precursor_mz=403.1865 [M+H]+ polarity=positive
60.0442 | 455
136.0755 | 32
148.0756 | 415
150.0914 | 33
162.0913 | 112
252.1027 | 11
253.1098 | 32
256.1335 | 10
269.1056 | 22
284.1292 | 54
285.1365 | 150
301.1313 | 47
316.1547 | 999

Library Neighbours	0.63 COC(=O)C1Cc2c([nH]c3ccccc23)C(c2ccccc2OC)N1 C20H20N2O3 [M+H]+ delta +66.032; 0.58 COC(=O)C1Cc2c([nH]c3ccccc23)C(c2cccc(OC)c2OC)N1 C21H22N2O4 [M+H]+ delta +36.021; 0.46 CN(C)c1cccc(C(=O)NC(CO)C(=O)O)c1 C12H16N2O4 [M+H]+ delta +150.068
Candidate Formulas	C21H26N2O6 (+0.3 ppm), C23H31O2PS (+2.5 ppm), C24H25F3O2 (-3.6 ppm), C15H27F4N4O2P (-3.9 ppm); 56 CHNOPSFCl formulas within 5 ppm
Formula	C21H26N2O6
Fragments	316.1547 C18H22NO4+; 301.1313 C17H19NO4+; 284.1292 C17H18NO3+; 148.0756 C9H10NO+; 60.0442 C2H6NO+
Neutral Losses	C3H5NO2 (a serine residue) to 316.1547
Class	Stilbenes
Name	Ombrabulin
Smiles	COc1ccc(C=Cc2cc(OC)c(OC)c(OC)c2)cc1NC(=O)C(N)CO
Instrument	Orbitrap ID-X
Collision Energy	30% (normalized)
